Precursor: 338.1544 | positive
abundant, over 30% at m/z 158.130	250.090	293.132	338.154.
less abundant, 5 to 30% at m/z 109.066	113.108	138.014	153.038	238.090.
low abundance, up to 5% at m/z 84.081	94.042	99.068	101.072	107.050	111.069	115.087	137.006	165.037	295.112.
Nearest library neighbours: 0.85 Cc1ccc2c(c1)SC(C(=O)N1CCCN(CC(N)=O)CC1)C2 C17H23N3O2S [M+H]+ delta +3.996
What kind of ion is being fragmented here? [M+H]+
Neutral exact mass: 337.1460
Deduce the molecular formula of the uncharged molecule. C16H23N3O3S
Which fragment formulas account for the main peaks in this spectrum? 293.132 C15H21N2O2S+, 250.090 C13H16NO2S+, 238.090 C12H16NO2S+, 158.130 C7H16N3O+, 113.108 C6H13N2+
Neutral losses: CH3NO (formamide (or NH3 + CO)) to 293.132
Give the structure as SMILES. C(=O)(CSc1cccc(OC)c1)N1CCCN(CC(N)=O)CC1
Instrument: Bruker timsTOF Pro 2
CE: stepped 20/40/60 eV
Collision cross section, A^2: 172.9
